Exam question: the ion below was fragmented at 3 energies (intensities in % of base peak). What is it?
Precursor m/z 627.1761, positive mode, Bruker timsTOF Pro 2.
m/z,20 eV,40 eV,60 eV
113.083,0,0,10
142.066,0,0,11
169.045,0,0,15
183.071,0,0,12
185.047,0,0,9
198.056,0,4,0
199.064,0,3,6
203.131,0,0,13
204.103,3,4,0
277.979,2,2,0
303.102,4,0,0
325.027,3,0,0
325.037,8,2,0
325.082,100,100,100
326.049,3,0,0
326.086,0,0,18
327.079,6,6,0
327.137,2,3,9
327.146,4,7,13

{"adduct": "[2M+Na]+", "formula": "C12H18N2O5S", "smiles": "CNC(=O)C1(COC)CCCN1S(=O)(=O)c1ccoc1"}
